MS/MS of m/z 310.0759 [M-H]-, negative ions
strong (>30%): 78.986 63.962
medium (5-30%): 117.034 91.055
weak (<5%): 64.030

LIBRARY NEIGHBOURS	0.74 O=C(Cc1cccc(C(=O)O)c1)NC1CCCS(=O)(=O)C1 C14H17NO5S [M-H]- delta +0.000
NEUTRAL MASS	311.0827
FORMULA	C14H17NO5S
RDBE	7
GROUPS	carboxylic acid, amide, sulfone, benzene ring
SMILES	CC1(NC(=O)Cc2cccc(C(=O)O)c2)CCS(=O)(=O)C1
NAME	3-{[(3-methyl-1,1-dioxo-1lambda6-thiolan-3-yl)carbamoyl]methyl}benzoic acid
INSTRUMENT	Bruker timsTOF Pro 2
COLLISION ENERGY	60 eV
CCS	172.1
